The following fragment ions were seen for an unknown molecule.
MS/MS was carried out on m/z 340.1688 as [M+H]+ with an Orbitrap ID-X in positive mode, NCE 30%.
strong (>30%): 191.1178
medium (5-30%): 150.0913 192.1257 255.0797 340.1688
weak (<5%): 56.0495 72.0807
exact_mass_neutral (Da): 339.1617
Formula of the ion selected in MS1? C16H26N3O3S+
Propose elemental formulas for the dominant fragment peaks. 192.1257 C11H16N2O+, 191.1178 C11H15N2O+, 150.0913 C9H12NO+
Any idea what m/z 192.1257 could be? C11H16N2O+
What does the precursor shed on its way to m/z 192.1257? C5H10NO2S
What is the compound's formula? C16H25N3O3S
Compute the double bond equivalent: 6
Which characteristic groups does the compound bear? methoxy; aniline nitrogen; sulfonamide; benzene ring; piperazine; pyrrolidine
Structure, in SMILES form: COc1ccccc1N1CCN(S(=O)(=O)N2CCC(C)C2)CC1
